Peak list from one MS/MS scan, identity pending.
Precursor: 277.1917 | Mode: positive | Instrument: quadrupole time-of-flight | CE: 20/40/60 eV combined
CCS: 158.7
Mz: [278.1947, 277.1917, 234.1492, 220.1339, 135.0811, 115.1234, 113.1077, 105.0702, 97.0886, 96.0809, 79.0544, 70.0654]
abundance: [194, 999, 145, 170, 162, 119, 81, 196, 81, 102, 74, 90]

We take [M+H]+, so the intact neutral weighs 277.1917 - 1.0073 = 276.1844 Da.
Candidate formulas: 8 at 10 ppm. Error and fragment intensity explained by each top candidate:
C9H24N8S -0.1 ppm, 51%
C16H24N2O2 +2.3 ppm, 86%
C11H25ClN6 +5.4 ppm, 55%
With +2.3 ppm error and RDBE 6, C16H24N2O2 fits the fragments better than the alternatives.
Taking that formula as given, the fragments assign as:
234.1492 C14H20NO2+, loss of C2H5N
220.1339 C13H18NO2+, loss of C3H7N
135.0811 C9H11O+, loss of C7H14N2O
115.1234 C6H15N2+, loss of C10H10O2
113.1077 C6H13N2+, loss of C10H12O2
105.0702 C8H9+, loss of C8H16N2O2
97.0886 C6H11N+, loss of C10H14NO2
96.0809 C6H10N+, loss of C10H15NO2
70.0654 C4H8N+, loss of C12H17NO2
Proposed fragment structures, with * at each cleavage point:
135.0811 *COc1cc(C)ccc1C
115.1234 *N1CCCN(C)CC1
113.1077 *N1CCCN(C)CC1
105.0702 *c1cc(C)ccc1C
What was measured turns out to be Cc1ccc(C)c(OCC(=O)N2CCCN(C)CC2)c1, i.e. C16H24N2O2.
